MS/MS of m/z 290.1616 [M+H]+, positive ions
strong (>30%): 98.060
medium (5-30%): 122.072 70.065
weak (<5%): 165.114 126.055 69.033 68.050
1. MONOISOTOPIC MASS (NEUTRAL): 289.1539
2. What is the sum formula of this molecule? C14H19N5O2
3. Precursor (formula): C14H20N5O2+
4. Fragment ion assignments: 122.072 C6H8N3+, 98.060 C5H8NO+, 70.065 C4H8N+
5. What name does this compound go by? 1-{2-oxo-2-[4-(pyrimidin-2-yl)piperazin-1-yl]ethyl}pyrrolidin-2-one
6. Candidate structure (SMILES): O=C(CN1CCCC1=O)N1CCN(c2ncccn2)CC1
7. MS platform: Bruker timsTOF Pro 2
8. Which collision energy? 40 eV
9. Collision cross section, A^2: 158.1
